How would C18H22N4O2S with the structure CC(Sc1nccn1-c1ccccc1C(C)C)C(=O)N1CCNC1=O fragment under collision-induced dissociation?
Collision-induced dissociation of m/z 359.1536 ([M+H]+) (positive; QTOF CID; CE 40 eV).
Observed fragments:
87.055 29
99.056 12
141.066 30
158.097 12
177.049 13
185.108 3
203.064 12
219.096 24
245.111 100
247.109 7
273.106 36
275.104 3
